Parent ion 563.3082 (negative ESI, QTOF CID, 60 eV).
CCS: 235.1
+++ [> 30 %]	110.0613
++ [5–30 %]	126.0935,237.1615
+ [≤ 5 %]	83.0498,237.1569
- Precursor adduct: [2M-H]-
- Which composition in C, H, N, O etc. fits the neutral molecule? C14H22N2O4
- Proposed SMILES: CC(C)(C)C(=O)N1CCN(C(=O)C2(C(=O)O)CC2)CC1
